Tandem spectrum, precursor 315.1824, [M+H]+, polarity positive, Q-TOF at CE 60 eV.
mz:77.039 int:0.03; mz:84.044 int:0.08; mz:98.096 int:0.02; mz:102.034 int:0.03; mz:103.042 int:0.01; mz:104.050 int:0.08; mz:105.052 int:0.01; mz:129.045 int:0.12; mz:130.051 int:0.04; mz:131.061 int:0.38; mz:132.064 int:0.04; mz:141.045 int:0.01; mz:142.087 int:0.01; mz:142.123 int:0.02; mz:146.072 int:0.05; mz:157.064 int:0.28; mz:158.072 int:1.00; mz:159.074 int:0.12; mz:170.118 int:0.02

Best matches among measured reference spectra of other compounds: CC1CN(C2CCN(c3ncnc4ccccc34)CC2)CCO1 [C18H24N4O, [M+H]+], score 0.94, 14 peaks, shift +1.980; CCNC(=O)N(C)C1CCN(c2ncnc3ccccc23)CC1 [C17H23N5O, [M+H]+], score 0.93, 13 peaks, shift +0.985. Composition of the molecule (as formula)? C17H22N4O2. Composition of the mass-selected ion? C17H23N4O2+. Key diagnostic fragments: 77.039 = phenyl. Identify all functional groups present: amide; benzene ring; morpholine; pyrimidine. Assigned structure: CC1CN(C(=O)CCNc2ncnc3ccccc23)CC(C)O1.
